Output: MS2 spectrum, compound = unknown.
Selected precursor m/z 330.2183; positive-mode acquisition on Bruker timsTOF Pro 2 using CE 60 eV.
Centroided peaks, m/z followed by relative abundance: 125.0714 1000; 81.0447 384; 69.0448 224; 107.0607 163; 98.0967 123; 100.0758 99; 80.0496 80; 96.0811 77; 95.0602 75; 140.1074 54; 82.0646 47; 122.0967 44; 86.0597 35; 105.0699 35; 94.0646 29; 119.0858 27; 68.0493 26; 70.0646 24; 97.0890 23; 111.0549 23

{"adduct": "[M+H]+", "formula": "C19H27N3O2", "smiles": "C(C(O)CN1CCC(Oc2cc(C)ccc2C)CC1)n1cccn1"}
